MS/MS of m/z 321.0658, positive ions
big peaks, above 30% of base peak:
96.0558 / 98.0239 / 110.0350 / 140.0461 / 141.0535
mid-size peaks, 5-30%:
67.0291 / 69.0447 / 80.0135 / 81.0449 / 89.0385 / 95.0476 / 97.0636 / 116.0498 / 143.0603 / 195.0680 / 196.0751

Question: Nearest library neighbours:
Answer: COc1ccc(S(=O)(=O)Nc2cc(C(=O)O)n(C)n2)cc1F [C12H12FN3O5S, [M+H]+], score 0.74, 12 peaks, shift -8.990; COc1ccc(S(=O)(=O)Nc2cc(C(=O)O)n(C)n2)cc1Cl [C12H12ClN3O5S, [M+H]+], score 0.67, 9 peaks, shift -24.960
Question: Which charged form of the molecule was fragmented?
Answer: [M+H]+
Question: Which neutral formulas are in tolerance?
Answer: C13H9F5N2O2 (+0.3 ppm), C13H12N4O4S (+1.9 ppm), C11H17N2O5PS (-3.3 ppm); 87 CHNOPSFCl formulas within 10 ppm
Question: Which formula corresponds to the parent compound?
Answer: C13H12N4O4S
Question: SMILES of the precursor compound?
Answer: Cc1cccc(S(=O)(=O)Nc2cc(C(=O)O)n(C)n2)c1C#N
Question: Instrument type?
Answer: Bruker timsTOF Pro 2
Question: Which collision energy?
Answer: 60 eV
Question: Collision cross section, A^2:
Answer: 167.0
